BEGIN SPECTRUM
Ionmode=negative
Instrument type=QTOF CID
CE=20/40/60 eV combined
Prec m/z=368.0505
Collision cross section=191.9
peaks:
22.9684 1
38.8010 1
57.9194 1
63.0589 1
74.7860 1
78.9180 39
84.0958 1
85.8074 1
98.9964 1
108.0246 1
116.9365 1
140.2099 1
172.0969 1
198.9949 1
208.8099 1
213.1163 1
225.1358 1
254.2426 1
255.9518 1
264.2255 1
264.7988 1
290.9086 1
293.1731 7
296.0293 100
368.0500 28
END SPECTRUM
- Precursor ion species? [M-H]-
- Which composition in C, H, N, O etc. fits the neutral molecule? C16H20BrNO4
- Best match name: 3-[1-(3-bromo-4-methylphenyl)-N-(oxan-4-yl)formamido]propanoic acid
- Any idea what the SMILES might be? Cc1ccc(C(=O)N(CCC(=O)O)C2CCOCC2)cc1Br
